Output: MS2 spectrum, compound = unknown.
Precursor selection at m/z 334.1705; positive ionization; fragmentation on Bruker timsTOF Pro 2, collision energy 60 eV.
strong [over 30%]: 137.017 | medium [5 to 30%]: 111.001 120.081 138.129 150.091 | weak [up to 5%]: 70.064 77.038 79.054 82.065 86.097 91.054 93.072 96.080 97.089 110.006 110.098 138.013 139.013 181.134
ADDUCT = [M+H]+
FORMULA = C16H23N5OS
GROUPS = tertiary amine, urea, piperidine, imidazole, thiazole
SMILES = CN1C2CCCC1CC(NC(=O)NCc1cn3ccsc3n1)C2
